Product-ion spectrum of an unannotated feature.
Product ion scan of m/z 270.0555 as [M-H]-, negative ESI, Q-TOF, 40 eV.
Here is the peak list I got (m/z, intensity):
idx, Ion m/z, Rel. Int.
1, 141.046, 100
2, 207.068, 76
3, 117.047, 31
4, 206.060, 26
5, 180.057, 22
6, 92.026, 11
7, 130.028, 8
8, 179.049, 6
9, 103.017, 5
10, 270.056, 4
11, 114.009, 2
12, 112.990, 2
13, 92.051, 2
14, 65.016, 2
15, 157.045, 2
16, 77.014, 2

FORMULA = C13H10ClN5
SMILES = N(c1cnn(-c2ccccc2)c1)c1ncncc1Cl
